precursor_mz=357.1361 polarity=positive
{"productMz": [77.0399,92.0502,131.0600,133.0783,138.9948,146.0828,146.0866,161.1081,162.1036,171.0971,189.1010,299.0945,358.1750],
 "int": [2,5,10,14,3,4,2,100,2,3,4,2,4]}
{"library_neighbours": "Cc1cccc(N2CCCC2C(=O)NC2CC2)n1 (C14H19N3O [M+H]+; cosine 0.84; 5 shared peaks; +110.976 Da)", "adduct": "[M+Na]+", "candidate_formulas": "C16H22N4O2S (+1.6 ppm), C11H17F3N8O (-2.6 ppm), C14H27N2O3PS (-3.4 ppm), C13H23F5N2S (-10.0 ppm); 54 CHNOPSFCl formulas within 10 ppm", "formula": "C16H22N4O2S", "groups": "aniline nitrogen; sulfonamide; benzene ring; pyrazole", "smiles": "CCN1CCN(S(=O)(=O)c2c(C)nn(C)c2C)c2ccccc21", "name": "1-ethyl-4-[(1,3,5-trimethyl-1H-pyrazol-4-yl)sulfonyl]-1,2,3,4-tetrahydroquinoxaline", "instrument": "Bruker timsTOF Pro 2", "collision_energy": "stepped 20/40/60 eV", "ccs": "181.9"}
